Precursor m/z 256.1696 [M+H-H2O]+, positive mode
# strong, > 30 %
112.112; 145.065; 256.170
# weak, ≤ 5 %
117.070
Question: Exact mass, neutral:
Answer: 273.1729
Question: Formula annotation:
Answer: C17H23NO2
Question: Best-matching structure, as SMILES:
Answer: CC(C)(O)C1CCCN1C(=O)C1CC1c1ccccc1
Question: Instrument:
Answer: Orbitrap ID-X
Question: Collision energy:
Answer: 20% (normalized)
